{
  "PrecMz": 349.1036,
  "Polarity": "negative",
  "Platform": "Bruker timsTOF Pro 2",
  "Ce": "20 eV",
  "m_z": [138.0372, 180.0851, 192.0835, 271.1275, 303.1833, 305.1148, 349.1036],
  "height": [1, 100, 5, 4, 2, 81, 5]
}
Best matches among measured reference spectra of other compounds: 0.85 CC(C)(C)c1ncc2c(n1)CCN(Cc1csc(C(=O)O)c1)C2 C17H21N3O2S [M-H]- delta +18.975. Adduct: [M-H]-. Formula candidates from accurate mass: C15H13F3N6O (+1.7 ppm), C17H22N2O2S2 (-4.0 ppm), C10H16F2N8O2S (+6.8 ppm), C22H19FOS (-9.1 ppm); 104 CHNOPSFCl formulas within 10 ppm. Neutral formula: C17H22N2O2S2. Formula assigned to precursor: C17H21N2O2S2-. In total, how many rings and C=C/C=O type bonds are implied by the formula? 8. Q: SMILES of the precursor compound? CC(C)c1csc(C2CCCN(Cc3ccsc3C(=O)O)C2)n1.
